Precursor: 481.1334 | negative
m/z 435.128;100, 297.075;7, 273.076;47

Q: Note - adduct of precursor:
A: [M+HCOO]-
Q: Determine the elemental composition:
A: C21H24O10
Q: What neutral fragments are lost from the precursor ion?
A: CH2O2 (formic acid from the adduct) to 435.128
Q: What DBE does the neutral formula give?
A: 10
Q: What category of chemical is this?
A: Flavonoids / Flavonoid glycosides
Q: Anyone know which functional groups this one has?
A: ketone, phenol, alcohol, glycoside, benzene ring
Q: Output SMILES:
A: O=C(CCc1ccc(O)cc1)c1c(O)cc(OC2OC(CO)C(O)C(O)C2O)cc1O
Q: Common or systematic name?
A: Trilobatin
Q: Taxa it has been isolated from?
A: Lithocarpus polystachyus, Lithocarpus litseifolius, among others
Q: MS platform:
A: Orbitrap ID-X
Q: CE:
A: NCE 15
